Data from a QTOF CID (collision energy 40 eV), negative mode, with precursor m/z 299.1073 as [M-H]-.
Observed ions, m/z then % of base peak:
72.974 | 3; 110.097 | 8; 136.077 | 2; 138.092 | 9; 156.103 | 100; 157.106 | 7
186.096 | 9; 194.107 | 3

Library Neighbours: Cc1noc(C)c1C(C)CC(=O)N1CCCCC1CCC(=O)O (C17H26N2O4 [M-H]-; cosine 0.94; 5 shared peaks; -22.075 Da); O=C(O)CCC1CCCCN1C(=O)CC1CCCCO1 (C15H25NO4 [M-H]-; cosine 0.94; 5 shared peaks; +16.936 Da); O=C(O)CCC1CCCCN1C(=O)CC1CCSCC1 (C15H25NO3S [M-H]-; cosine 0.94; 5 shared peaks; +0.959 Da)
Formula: C13H20N2O4S
Smiles: O=C(O)CCC1CCCCN1C(=O)CN1CSCC1=O
